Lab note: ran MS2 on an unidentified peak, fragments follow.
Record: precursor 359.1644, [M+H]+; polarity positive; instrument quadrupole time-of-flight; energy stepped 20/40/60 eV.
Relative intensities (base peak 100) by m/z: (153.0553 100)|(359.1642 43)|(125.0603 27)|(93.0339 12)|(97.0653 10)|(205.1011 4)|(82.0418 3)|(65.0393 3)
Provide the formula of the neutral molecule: C16H26N2O5S
Which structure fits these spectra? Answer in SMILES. COC(=O)c1oc(CN2CCCCC2CCNS(C)(=O)=O)cc1C
